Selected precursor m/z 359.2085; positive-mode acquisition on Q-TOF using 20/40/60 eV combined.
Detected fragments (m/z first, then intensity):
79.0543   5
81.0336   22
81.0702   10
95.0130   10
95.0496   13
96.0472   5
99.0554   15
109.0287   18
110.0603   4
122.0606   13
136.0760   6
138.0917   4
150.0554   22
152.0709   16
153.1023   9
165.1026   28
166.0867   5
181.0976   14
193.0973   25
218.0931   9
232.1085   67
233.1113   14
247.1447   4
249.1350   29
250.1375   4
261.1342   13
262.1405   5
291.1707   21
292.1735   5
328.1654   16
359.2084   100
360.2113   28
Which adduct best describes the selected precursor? [M+H]+. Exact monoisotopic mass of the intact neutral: 358.2005. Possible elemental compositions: C19H26N4O3 (+2.0 ppm), C17H28F2N4S (+2.6 ppm), C18H30O7 (+5.8 ppm); 44 CHNOPSFCl formulas within 10 ppm. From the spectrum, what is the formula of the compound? C19H26N4O3. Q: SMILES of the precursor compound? CN1CCN(C(=O)c2ccc(Cn3cccn3)o2)CCC12CCOCC2.
